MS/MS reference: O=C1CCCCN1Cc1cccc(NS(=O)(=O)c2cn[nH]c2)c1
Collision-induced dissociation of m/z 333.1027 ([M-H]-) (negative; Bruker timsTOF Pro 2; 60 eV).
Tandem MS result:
dominant, 30-100% at m/z 66.0221 [C3H2N2-] 67.0304 [C3H3N2-] 82.0173 129.9849 [C3H2N2O2S-].
minor, 0-5% at m/z 65.0147 [C3HN2-].
